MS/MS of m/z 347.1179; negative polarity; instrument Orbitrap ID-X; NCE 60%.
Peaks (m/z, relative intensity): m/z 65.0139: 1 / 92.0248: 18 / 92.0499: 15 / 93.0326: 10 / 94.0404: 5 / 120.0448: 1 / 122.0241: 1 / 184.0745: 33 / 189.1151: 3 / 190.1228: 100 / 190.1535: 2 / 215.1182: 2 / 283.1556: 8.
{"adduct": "[M-H]-", "formula": "C16H20N4O3S", "smiles": "CCC(C)(C)C(=O)Nc1ccc(S(=O)(=O)Nc2ncccn2)cc1"}
